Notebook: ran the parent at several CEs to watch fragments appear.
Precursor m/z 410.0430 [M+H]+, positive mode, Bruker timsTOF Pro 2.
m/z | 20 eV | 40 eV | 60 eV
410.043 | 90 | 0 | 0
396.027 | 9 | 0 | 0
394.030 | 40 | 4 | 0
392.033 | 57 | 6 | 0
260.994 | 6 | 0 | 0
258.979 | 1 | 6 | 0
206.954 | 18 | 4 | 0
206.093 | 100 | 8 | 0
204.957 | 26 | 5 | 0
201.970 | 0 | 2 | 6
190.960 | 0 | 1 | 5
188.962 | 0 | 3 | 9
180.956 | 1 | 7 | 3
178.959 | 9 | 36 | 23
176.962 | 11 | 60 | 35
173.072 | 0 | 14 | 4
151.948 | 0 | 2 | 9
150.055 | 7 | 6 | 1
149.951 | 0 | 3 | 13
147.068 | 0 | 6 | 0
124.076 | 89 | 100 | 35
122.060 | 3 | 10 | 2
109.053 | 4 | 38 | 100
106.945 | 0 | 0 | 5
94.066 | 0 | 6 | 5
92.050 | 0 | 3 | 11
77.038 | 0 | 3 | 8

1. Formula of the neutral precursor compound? C16H13Cl2N5O4
2. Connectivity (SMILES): Clc1c(Cl)cnn(Cc2nc(CC(=O)Nc3ccccc3OC)no2)c1=O
